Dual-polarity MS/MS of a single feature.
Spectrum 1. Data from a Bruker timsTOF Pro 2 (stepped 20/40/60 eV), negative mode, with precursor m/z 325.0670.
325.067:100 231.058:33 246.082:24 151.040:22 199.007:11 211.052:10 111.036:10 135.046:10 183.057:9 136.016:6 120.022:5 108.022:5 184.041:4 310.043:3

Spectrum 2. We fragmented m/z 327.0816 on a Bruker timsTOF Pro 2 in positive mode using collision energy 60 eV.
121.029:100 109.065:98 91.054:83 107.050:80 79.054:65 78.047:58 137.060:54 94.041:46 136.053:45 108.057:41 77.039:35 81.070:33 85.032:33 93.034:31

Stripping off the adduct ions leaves 326.0743 from 325.0670 as [M-H]-; 326.0743 from 327.0816 as [M+H]+.
1. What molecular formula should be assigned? C14H15FN2O4S
2. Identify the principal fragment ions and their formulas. from the [M+H]+ precursor, 137.060 C8H9O2+, 109.065 C7H9O+, 108.057 C7H8O+, 107.050 C7H7O+, 91.054 C7H7+
3. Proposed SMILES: COc1cc(C)c(S(=O)(=O)Nc2ccc(F)cn2)cc1OC
4. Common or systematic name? N-(5-fluoropyridin-2-yl)-4,5-dimethoxy-2-methylbenzene-1-sulfonamide
